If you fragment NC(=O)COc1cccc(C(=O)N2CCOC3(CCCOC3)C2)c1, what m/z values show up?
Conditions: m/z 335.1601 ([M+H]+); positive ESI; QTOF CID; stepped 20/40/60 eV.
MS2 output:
• 75.0235 : 4.0 [C6H3+]
• 77.0391 : 8.6 [C6H5+]
• 79.0548 : 4.8 [C6H7+]
• 93.0339 : 6.7 [C6H5O+]
• 97.0652 : 59.3 [C6H9O+]
• 104.0499 : 3.3 [C7H6N+]
• 105.0338 : 10.5 [C7H5O+]
• 120.0447 : 2.2 [C7H6NO+]
• 121.0290 : 23.9 [C7H5O2+]
• 122.0607 : 2.3 [C7H8NO+]
• 132.0448 : 6.9 [C8H6NO+]
• 133.0288 : 10.7 [C8H5O2+]
• 140.1074 : 4.8 [C8H14NO+]
• 150.0553 : 4.0 [C8H8NO2+]
• 161.0327 : 4.3
• 178.0504 : 100.0 [C9H8NO3+]
• 222.0768 : 6.6 [C11H12NO4+]
• 239.1031 : 3.9 [C11H15N2O4+]
• 251.1030 : 18.5 [C12H15N2O4+]
• 335.1606 : 44.7 [C17H23N2O5+]
